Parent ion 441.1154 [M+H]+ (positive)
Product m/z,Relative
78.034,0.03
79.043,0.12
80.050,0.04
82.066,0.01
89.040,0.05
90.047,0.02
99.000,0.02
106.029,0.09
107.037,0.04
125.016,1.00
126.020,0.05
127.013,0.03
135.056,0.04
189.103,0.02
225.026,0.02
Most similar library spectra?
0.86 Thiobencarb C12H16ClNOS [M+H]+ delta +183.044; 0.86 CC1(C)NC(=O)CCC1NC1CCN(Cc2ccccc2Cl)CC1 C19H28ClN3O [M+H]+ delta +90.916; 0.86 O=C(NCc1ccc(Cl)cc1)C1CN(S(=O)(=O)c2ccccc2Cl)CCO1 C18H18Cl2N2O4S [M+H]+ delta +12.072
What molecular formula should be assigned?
C22H21ClN4O2S
What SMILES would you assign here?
O=C(N=c1sccn1Cc1ccccc1Cl)C1CCN(C(=O)c2ccncc2)CC1
Instrument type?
Bruker timsTOF Pro 2
Which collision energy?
60 eV
Collision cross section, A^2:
193.7
